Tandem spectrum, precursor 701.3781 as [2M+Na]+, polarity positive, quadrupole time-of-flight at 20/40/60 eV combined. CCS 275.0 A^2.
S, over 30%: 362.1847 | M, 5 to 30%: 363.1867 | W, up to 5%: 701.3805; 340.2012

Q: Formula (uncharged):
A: C20H25N3O2
Q: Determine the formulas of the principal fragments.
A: 362.1847 C20H25N3NaO2+
